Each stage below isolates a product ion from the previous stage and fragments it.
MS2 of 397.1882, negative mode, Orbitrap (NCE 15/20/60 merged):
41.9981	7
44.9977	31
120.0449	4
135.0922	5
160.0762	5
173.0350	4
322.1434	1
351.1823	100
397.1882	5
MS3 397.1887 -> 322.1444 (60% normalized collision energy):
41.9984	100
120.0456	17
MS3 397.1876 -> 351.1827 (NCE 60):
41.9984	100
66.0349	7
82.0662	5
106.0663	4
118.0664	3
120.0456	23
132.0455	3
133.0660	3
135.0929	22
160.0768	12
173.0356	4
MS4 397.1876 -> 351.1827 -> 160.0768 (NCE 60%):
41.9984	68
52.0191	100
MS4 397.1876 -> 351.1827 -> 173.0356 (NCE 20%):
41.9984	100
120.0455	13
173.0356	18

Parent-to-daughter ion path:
C21H25N4O4- -(CH2O2)-> C20H23N4O2- -(C10H13N3O)-> C10H10NO-
C21H25N4O4- -(CH2O2)-> C20H23N4O2- -(C11H18N2)-> C9H5N2O2-
- Which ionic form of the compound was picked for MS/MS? [M+HCOO]-
- Based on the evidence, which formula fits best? C20H24N4O2
- Which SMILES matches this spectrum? Cn1nc2c(c1CNC(=O)c1cccc(C(=O)NC3CC3)c1)CCCC2
